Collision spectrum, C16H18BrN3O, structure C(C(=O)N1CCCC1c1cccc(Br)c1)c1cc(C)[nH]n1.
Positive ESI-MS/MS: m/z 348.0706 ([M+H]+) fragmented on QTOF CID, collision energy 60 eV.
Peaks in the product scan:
# LOW (up to 5%)
127.056
# MID (5 to 30%)
115.055, 123.056, 128.062
# HIGH (over 30%)
95.061, 129.070, 130.078
